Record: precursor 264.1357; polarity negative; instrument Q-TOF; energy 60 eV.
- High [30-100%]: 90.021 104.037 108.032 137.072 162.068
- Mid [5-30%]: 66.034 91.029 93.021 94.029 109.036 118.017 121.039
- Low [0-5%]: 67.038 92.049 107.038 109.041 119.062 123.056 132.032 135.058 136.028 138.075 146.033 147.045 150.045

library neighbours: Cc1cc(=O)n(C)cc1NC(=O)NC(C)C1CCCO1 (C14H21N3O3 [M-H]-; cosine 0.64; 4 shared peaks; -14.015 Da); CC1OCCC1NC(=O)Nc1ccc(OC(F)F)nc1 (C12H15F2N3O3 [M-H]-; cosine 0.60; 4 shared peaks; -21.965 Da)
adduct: [M-H]-
neutral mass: 265.1426
formula: C13H19N3O3
groups: amide; alcohol
smiles: CN(CC1(O)CCCC1)C(=O)c1cc(C(N)=O)c[nH]1
